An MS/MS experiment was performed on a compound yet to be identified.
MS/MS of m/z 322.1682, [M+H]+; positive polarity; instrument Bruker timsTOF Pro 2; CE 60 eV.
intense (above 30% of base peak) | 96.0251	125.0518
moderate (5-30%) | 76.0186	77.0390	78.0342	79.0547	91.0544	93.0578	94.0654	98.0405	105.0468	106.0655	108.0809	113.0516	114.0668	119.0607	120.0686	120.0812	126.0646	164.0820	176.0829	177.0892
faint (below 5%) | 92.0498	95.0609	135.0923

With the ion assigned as [M+H]+, the free molecule has mass 322.1682 - 1.0073 = 321.1609.
The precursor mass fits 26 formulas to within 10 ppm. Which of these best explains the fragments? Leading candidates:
C15H20FN5O2 +2.6 ppm, 90%
C10H21ClFN9 +5.2 ppm, 85%
C10H18F3N9 -8.7 ppm, 84%
C15H20FN5O2 (+2.6 ppm, RDBE 8) gives the best fit to the product ions.
Fragment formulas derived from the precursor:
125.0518 C6H6FN2+, loss of C9H15N3O2
113.0516 C5H6FN2+, loss of C10H15N3O2
96.0251 C5H3FN+, loss of C10H18N4O2
94.0654 C6H8N+, loss of C9H13FN4O2
79.0547 C6H7+, loss of C9H14FN5O2
77.0390 C6H5+, loss of C9H16FN5O2
76.0186 C5H2N+, loss of C10H19FN4O2
Fragments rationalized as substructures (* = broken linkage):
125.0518 *CNc1ncccc1F
113.0516 *Nc1ncccc1F
96.0251 *c1ncccc1F
76.0186 *c1cccnc1*
Answer: C15H20FN5O2, Cn1nc(C2CC(O)C(CNc3ncccc3F)C2)n(C)c1=O
